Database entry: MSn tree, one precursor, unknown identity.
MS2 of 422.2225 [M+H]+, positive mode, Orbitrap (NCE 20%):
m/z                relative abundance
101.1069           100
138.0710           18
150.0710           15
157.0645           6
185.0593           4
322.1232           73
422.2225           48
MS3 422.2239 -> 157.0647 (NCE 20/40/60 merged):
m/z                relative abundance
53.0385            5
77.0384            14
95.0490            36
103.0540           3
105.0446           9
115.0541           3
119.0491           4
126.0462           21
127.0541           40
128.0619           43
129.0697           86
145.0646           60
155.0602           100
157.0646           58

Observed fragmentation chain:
C25H29FN3O2+ -(C14H20FN3O)-> C11H9O+
What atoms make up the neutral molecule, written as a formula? C25H28FN3O2
Compound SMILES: CN1CCN(C(CNC(=O)COc2ccc3ccccc3c2)c2ccc(F)cc2)CC1
